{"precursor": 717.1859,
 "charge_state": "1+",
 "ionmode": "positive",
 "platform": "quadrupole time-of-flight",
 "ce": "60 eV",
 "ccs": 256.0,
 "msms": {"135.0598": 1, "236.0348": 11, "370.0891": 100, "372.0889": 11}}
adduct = [2M+Na]+
formula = C18H18FNO3S
smiles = CCS(=O)(=O)c1ccccc1C(=O)NC1CCc2cc(F)ccc21
name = 2-(ethanesulfonyl)-N-(5-fluoro-2,3-dihydro-1H-inden-1-yl)benzamide
